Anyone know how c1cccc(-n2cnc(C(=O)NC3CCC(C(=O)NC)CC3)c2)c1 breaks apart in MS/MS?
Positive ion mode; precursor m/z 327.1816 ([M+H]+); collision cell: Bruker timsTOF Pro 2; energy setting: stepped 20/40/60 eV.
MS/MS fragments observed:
M/Z, RA
83.087, 2
104.050, 3
116.050, 10
139.123, 4
140.108, 11
143.061, 4
170.072, 2
171.056, 100
188.082, 8
189.070, 4
296.140, 17
327.182, 27
